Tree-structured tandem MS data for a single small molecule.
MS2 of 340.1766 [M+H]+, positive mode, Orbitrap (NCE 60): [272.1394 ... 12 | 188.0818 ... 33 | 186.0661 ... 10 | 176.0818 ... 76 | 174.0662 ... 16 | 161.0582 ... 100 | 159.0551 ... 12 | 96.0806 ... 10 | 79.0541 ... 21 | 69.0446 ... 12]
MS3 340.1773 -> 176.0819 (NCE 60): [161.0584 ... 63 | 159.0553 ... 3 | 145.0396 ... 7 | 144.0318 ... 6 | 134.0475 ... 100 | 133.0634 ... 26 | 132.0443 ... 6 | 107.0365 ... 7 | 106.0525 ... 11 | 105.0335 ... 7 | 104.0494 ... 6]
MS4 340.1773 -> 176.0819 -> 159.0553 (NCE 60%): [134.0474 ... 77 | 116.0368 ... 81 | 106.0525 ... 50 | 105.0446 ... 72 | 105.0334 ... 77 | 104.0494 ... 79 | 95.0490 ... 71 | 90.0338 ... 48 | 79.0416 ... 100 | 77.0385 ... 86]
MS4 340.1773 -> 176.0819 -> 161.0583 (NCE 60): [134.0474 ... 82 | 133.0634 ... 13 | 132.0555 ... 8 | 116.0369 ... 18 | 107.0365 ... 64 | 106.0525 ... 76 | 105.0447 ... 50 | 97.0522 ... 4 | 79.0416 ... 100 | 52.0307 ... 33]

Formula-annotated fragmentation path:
C18H22N5O2+ -(C9H12N2O)-> C9H10N3O+ -(H3N)-> C9H7N2O+
C18H22N5O2+ -(C9H12N2O)-> C9H10N3O+ -(CH3)-> C8H7N3O+
1. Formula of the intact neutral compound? C18H21N5O2
2. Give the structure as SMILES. n1ccn(CC2CC(O)C(Nc3ncnc4c(OC)cccc34)C2)c1
